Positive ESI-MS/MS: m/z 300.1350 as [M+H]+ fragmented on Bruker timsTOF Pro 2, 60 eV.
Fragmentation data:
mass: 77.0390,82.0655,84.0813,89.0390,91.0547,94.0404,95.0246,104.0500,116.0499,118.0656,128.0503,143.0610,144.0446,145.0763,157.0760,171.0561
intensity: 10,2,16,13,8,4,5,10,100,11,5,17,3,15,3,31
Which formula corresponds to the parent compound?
C16H17N3O3
Report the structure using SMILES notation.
O=C(O)C1CCCN(C(=O)c2cncn2-c2ccccc2)C1
Chemical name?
1-(1-phenyl-1H-imidazole-5-carbonyl)piperidine-3-carboxylic acid
